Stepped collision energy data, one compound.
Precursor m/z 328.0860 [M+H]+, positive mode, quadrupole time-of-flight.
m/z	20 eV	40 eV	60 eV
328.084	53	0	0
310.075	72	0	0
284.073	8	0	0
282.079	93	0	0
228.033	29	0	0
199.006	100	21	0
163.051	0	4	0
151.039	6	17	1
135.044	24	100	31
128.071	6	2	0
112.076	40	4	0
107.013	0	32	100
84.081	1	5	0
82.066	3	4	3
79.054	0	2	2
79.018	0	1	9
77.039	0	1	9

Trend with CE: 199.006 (C8H7O4S+) dominant early, 107.013 (C6H3O2+) dominant late.
Write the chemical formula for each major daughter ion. 310.075 C14H16NO5S+, 282.079 C13H16NO4S+, 228.033 C9H10NO4S+, 199.006 C8H7O4S+, 135.044 C8H7O2+, 112.076 C6H10NO+, 107.013 C6H3O2+. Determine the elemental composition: C14H17NO6S. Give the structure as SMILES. O=C(O)C1CCN(S(=O)(=O)c2ccc3c(c2)OCCO3)CC1.
